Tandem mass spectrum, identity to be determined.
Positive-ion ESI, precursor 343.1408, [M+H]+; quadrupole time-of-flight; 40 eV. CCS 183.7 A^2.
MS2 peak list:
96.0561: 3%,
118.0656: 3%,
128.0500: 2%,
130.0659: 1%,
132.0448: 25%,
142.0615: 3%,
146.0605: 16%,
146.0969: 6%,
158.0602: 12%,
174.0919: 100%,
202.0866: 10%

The [M+H]+ assignment implies a neutral mass of 343.1408 - 1.0073 = 342.1335 Da.
Accurate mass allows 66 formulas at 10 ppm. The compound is C17H18N4O4 (+2.1 ppm, 11 rings plus double bonds).
Product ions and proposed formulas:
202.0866 C12H12NO2+, loss of C5H7N3O2
174.0919 C11H12NO+, loss of C6H7N3O3
158.0602 C10H8NO+, loss of C7H11N3O3
146.0969 C10H12N+, loss of C7H7N3O4
146.0605 C9H8NO+, loss of C8H11N3O3
132.0448 C8H6NO+, loss of C9H13N3O3
96.0561 C4H6N3+, loss of C13H13NO4
Product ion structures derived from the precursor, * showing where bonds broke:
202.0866 *C(=O)CCC1Cc2ccccc2NC1=O
174.0919 *CCC1Cc2ccccc2NC1=O
158.0602 *CC1Cc2ccccc2NC1=O
146.0605 *C1Cc2ccccc2NC1=O
Record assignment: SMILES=O=C(O)Cn1ccc(NC(=O)CCC2Cc3ccccc3NC2=O)n1; formula=C17H18N4O4
